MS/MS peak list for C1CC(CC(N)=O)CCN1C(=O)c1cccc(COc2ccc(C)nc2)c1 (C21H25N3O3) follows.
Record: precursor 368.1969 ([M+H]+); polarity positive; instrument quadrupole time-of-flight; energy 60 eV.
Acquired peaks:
89.0399 | 27 C7H5+
90.0475 | 100 C7H6+
91.0552 | 75 C7H7+
118.0421 | 67
119.0498 | 38 C8H7O+
128.0629 | 2
135.0448 | 3 C8H7O2+
183.0686 | 3 C12H9NO+
197.0841 | 3 C13H11NO+
198.0916 | 3 C13H12NO+
200.1080 | 3 C13H14NO+
226.0868 | 3 C14H12NO2+
CCS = 183.4
